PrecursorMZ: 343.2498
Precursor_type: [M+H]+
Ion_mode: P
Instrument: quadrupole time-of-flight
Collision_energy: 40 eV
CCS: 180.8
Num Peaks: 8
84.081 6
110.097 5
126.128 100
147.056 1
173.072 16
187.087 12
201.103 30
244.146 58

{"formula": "C20H30N4O", "smiles": "C1(C)CCN(CCN2CCC(n3c(=O)[nH]c4ccccc43)CC2)CC1"}
